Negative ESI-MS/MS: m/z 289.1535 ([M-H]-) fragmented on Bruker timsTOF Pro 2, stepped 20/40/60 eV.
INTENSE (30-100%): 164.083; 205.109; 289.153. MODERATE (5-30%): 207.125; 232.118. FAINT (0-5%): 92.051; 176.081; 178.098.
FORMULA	C12H18N8O
SMILES	CN(C)c1nc(O)cc(C2CCN(c3nnnn3C)C2)n1
NAME	2-(dimethylamino)-6-[1-(1-methyl-1H-1,2,3,4-tetrazol-5-yl)pyrrolidin-3-yl]pyrimidin-4-ol
